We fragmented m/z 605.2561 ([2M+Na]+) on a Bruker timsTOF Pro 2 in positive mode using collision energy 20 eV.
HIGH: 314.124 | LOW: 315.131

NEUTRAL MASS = 291.1331
FORMULA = C13H17N5O3
FRAGMENTS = 314.124 C13H17N5NaO3+
